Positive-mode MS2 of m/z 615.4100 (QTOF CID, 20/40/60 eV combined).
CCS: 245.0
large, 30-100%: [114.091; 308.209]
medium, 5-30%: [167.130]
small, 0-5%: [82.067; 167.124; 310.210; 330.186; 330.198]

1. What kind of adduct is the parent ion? [2M+H]+
2. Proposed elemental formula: C15H25N5O2
3. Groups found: amide; methoxy; tertiary amine; pyrrolidine
4. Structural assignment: COC1CC(C(=O)NCc2nnc3n2CCCCC3)N(C)C1
